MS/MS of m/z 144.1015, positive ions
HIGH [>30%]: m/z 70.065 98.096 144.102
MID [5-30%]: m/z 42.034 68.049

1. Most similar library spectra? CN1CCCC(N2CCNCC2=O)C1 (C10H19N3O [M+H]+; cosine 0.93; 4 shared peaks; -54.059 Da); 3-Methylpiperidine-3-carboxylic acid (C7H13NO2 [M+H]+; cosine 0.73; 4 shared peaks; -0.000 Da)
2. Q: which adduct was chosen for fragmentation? [M+H]+
3. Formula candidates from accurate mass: C7H13NO2 (-2.8 ppm)
4. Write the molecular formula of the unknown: C7H13NO2
5. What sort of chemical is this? Organic acids and derivatives > Carboxylic acids and derivatives
6. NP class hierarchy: Alkaloids; Ornithine alkaloids; Pyrrolidine alkaloids
7. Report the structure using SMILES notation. CN1CCCCC1C(=O)O
8. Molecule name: 1-Methylpiperidine-2-carboxylic acid
9. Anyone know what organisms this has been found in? Erythrochiton brasiliensis
10. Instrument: Orbitrap ID-X, MSn scans merged into one pseudo-MS2
11. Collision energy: stepped or merged NCE 15/20/40/60
